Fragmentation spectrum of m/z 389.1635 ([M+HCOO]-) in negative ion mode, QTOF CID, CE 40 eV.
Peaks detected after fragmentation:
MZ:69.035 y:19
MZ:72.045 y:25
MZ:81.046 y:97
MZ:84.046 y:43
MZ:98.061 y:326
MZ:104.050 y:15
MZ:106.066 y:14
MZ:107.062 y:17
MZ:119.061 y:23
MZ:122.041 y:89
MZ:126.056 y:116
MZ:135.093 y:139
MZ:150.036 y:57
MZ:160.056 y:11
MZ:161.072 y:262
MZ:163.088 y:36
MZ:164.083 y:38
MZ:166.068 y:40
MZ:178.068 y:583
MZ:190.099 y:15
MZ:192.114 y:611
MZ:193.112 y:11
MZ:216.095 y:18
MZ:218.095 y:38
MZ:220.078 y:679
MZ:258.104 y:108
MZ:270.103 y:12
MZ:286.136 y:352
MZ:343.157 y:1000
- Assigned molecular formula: C18H21FN4O2
- Proposed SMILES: c1c(F)cccc1CNC(=O)C1CCC(=O)N(C)C1c1cnn(C)c1
